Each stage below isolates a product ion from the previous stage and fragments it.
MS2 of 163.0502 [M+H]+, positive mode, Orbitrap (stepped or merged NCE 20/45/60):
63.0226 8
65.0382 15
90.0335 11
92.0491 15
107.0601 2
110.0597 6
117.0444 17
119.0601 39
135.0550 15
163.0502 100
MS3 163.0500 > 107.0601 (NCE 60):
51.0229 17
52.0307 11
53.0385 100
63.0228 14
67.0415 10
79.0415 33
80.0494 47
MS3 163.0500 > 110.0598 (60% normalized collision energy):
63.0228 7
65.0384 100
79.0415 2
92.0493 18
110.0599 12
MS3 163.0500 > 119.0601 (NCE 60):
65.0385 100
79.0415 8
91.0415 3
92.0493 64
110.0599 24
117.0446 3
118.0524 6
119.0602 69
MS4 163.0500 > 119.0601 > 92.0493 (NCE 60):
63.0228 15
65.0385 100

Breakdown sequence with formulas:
C8H7N2O2+ -(C2O2)-> C6H7N2+
C8H7N2O2+ -(CO2)-> C7H7N2+ -(CHN)-> C6H6N+
- Molecular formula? C8H6N2O2
- Identify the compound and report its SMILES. O=C(O)c1cnc2[nH]ccc2c1
- Name: 1H-Pyrrolo[2,3-b]pyridine-5-carboxylic acid
